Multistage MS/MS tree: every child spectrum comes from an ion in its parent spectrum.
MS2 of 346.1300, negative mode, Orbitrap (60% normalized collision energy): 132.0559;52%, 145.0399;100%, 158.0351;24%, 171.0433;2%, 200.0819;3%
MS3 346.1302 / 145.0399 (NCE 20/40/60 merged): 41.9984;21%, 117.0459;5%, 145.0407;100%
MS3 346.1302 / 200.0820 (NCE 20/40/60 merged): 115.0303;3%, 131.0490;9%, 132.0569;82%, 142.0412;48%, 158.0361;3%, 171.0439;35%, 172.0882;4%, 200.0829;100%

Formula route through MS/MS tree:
C19H16N5O2-, minus C11H11N3O gives C8H5N2O-
C19H16N5O2-, minus C8H6N2O gives C11H10N3O-
- Adduct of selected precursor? [M-H]-
- Chemical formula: C19H17N5O2
- Structure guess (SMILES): CCC(C(=O)Nc1nc2ccccc2[nH]1)n1cnc2ccccc2c1=O
- Molecule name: N-(1H-benzimidazol-2-yl)-2-(4-oxoquinazolin-3(4H)-yl)butanamide
